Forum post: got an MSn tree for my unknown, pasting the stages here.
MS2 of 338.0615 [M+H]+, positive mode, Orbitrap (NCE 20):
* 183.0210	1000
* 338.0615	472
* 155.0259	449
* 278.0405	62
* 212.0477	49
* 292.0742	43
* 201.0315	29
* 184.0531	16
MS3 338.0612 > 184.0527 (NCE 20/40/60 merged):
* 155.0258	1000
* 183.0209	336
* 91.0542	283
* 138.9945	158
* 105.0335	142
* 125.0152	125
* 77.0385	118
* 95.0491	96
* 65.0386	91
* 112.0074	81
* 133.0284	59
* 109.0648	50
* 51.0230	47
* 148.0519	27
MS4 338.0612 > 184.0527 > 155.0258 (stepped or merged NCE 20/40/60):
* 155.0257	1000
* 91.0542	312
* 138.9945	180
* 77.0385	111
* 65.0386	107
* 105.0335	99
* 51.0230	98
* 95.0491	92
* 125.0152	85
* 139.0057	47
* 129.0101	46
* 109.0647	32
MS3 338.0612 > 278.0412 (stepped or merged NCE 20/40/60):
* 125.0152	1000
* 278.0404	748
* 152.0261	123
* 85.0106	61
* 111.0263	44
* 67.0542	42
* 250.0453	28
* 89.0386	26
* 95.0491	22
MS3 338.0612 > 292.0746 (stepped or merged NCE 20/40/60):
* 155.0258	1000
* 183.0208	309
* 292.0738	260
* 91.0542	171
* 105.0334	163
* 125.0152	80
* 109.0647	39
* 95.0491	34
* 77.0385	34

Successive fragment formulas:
C16H17ClNO3S+ -(C7H6O2S)-> C9H11ClNO+ -(CH3N)-> C8H8ClO+
C16H17ClNO3S+ -(C2H4O2)-> C14H13ClNOS+
C16H17ClNO3S+ -(CH2S)-> C15H15ClNO3+
Formula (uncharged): C16H16ClNO3S. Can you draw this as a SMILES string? COC(=O)C(c1ccccc1Cl)N1CCC2SC(=O)C=C2C1. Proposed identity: clopidogrel thiolactone.
